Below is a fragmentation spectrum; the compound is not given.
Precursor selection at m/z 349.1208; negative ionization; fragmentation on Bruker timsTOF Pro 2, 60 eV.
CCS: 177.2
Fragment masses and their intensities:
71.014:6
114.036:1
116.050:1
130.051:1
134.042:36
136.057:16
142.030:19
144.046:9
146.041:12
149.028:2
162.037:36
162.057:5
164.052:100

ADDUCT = [M-H]-
FORMULA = C17H19FN2O5
SMILES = O=C(O)C1COCCN1C(=O)CCN1C(=O)CCc2cc(F)ccc21
